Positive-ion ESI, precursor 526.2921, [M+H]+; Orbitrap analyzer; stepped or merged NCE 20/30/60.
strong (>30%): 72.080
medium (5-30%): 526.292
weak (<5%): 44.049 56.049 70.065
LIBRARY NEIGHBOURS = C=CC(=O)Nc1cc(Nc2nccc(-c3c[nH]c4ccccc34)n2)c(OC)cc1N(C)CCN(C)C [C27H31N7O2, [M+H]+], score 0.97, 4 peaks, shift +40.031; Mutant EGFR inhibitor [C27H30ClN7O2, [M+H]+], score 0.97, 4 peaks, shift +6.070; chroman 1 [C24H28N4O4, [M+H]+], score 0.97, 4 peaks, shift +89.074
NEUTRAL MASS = 525.2852
CANDIDATE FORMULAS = C22H39N9O4S (+0.5 ppm), C30H35N7O2 (-0.8 ppm), C23H44ClF4NO5 (+0.8 ppm), C24H45FNO8P (-3.5 ppm); 94 CHNOPSFCl formulas within 5 ppm
FORMULA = C30H35N7O2
PRECURSOR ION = C30H36N7O2+
FRAGMENTS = 72.080 C4H10N+; 70.065 C4H8N+
SMILES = C=CC(=O)Nc1cc(Nc2nccc(-c3cn(C4CC4)c4ccccc34)n2)c(OC)cc1N(C)CCN(C)C
NAME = Almonertinib
